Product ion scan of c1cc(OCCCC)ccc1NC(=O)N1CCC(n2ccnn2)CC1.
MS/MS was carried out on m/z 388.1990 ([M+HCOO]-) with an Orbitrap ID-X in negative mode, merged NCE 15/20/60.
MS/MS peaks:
| Mass | Relative intensity | ion |
| ----- | ----- | ----- |
| 342.194 | 999 | C18H24N5O2- |
| 285.122 | 66 |  |
| 241.108 | 78 | C13H13N4O- |
| 172.076 | 47 |  |
| 134.024 | 284 |  |
| 123.092 | 38 |  |
| 118.029 | 48 | C7H4NO- |
| 68.025 | 215 | C2H2N3- |
| 44.998 | 121 |  |
